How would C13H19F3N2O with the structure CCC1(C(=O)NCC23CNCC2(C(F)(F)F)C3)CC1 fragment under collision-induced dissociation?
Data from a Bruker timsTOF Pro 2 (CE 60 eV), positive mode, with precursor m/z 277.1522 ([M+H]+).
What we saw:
high	94.065 164.069
mid	77.020 77.040 80.051 95.029 95.074 97.045 97.065 104.031 115.035 116.031 124.037 124.056 129.039 144.063
